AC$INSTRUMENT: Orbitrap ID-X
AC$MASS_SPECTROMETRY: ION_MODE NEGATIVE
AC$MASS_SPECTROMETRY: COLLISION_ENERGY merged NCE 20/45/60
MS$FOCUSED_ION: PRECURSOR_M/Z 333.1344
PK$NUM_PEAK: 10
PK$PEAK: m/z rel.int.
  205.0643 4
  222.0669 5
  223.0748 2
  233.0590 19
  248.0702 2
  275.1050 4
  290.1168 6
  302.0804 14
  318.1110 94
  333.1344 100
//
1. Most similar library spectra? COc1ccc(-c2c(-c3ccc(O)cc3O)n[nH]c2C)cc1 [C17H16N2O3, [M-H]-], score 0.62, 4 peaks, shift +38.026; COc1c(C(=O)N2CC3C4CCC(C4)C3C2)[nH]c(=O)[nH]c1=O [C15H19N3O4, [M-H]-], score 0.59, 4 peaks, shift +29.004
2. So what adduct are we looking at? [M-H]-
3. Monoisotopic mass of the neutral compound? 334.1430
4. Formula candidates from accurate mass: C9H24FN4O6P (-0.2 ppm), C16H22ClF3N2 (-2.0 ppm), C19H18N4O2 (-3.9 ppm), C15H14N10 (+4.1 ppm); 31 CHNOPSFCl formulas within 5 ppm
5. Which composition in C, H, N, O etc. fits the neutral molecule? C19H18N4O2
6. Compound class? Benzimidazoles / Phenylbenzimidazoles
7. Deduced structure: N1N=C(c2ccc3nc(-c4ccc(OC)cc4)[nH]c3c2)C(C)CC1=O
8. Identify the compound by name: pimobendan
